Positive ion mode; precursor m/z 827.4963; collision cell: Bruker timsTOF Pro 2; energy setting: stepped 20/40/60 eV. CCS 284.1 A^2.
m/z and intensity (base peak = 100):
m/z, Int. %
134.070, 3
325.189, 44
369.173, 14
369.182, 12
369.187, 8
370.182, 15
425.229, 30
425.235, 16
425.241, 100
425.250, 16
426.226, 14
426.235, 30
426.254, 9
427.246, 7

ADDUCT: [2M+Na]+
NEUTRAL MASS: 402.2519
FORMULA: C23H34N2O4
FRAGMENTS: 425.241 C23H34N2NaO4+, 325.189 C18H26N2NaO2+
SMILES: CN(CCC1CCN(C(=O)C2CCOc3ccccc32)CC1)C(=O)OC(C)(C)C
